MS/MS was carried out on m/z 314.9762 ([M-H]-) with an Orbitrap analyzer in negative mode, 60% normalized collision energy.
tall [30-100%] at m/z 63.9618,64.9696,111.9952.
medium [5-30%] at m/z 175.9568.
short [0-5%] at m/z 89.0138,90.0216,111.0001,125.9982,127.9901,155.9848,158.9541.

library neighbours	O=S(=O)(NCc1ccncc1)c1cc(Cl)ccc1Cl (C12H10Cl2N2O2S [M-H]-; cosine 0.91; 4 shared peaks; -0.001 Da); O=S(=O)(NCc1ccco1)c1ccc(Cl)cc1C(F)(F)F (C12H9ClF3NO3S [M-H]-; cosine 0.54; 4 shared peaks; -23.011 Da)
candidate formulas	C12H10Cl2N2O2S (-1.7 ppm), C8H8ClF2N2O5P (+2.3 ppm), C8H11ClFN2O4PS (-4.7 ppm); 41 CHNOPSFCl formulas within 5 ppm
formula	C12H10Cl2N2O2S
precursor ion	C12H9Cl2N2O2S-
fragments	111.9952 C5H3ClN-; 64.9696 HO2S-; 63.9618 O2S-
smiles	O=S(=O)(NCc1ccc(Cl)cc1)c1ccc(Cl)nc1
name	6-chloro-N-(4-chlorobenzyl)-3-pyridinesulfonamide
